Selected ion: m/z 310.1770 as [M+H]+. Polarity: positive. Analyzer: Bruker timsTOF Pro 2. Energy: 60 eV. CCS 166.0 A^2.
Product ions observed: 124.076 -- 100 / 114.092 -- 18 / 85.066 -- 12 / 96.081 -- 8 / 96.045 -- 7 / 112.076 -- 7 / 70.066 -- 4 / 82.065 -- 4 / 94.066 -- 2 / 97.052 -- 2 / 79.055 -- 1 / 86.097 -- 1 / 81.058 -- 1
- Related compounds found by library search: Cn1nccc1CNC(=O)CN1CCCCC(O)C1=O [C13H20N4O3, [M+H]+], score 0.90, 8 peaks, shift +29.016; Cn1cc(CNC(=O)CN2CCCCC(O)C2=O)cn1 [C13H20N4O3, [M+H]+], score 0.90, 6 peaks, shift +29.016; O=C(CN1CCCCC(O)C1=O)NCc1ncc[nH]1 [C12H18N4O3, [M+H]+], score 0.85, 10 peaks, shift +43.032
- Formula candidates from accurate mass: C16H19N7 (-1.5 ppm), C15H23N3O4 (+2.8 ppm), C12H27N3O4S (-8.1 ppm), C10H21F2N7O2 (-8.9 ppm); 20 CHNOPSFCl formulas within 10 ppm
- MolecularFormula: C15H23N3O4
- Note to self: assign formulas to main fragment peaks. 124.076 C7H10NO+, 114.092 C6H12NO+, 85.066 C5H9O+
- Suggested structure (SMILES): CCc1nc(C)c(CNC(=O)CN2CCCCC(O)C2=O)o1
